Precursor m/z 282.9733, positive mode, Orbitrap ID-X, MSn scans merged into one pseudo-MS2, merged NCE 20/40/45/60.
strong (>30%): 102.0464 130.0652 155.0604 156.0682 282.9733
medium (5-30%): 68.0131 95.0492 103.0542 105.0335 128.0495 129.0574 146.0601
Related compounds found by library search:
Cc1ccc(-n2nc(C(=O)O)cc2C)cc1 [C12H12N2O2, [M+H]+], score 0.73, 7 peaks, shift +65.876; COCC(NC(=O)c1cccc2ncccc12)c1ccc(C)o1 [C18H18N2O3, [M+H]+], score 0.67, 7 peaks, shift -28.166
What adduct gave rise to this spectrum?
[M+H]+
State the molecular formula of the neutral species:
C10H7IN2
Assigned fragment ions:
156.0682 C10H8N2+, 155.0604 C10H7N2+
Which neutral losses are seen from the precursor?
I (an iodine radical) to 156.0682, HI (hydrogen iodide) to 155.0604
Chemical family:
Pyrimidines and pyrimidine derivatives
Structure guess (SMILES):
Ic1cc(-c2ccccc2)ncn1
Identified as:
4-iodo-6-phenylpyrimidine
